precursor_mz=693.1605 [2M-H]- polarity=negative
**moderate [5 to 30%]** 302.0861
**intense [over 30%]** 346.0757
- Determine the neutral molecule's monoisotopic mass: 347.0827
- Suggest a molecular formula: C17H17NO5S
- MS2 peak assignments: 346.0757 C17H16NO5S-, 302.0861 C16H16NO3S-
- Present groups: carboxylic acid, sulfonamide, benzene ring
- Please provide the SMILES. O=C(O)c1cccc(CCNS(=O)(=O)c2ccc3c(c2)CCO3)c1
- Instrument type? Bruker timsTOF Pro 2
- Energy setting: 40 eV
- Collision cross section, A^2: 240.9
